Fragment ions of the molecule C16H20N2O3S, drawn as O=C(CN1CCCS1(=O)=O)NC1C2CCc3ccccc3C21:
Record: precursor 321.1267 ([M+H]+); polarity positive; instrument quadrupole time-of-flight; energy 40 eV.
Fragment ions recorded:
30-100%: 128.0639, 134.0274, 143.0864
5-30%: 141.0708
CCS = 168.1
